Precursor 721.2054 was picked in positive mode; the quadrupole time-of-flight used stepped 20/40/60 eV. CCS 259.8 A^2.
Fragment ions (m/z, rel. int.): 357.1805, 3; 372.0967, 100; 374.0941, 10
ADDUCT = [2M+Na]+
FORMULA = C14H18F3N3O2S
